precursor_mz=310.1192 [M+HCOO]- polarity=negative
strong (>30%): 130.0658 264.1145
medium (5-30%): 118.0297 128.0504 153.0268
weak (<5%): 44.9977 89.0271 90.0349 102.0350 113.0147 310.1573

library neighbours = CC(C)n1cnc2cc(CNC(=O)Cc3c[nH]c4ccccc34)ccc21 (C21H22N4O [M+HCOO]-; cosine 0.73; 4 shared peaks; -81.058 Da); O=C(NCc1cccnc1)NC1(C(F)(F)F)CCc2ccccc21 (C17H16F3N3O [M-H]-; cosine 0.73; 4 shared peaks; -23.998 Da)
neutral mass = 265.1215
formula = C16H15N3O
smiles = Cc1ccncc1NC(=O)C(C)c1cccc(C#N)c1
instrument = Orbitrap ID-X, MSn scans merged into one pseudo-MS2
collision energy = merged NCE 20/30/40/60
